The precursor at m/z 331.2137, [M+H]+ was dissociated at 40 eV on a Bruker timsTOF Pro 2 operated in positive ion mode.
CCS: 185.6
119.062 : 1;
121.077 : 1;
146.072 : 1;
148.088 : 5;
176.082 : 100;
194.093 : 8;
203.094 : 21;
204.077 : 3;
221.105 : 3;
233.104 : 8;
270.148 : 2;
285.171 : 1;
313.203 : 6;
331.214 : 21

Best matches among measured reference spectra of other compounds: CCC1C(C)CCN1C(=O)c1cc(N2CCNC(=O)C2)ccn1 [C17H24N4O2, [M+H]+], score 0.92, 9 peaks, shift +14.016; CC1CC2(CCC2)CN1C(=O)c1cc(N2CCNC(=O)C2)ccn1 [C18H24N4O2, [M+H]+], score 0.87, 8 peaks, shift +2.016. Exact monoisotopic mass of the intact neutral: 330.2056. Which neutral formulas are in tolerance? C18H26N4O2 (+2.6 ppm), C18H34OS2 (+4.0 ppm), C13H26F4N4O (+6.5 ppm), C11H23FN10O (+7.2 ppm); 20 CHNOPSFCl formulas within 10 ppm. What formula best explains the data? C18H26N4O2. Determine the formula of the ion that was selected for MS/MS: C18H27N4O2+. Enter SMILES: CCCC1CCCCN1C(=O)c1cc(N2CCNC(=O)C2)ccn1.
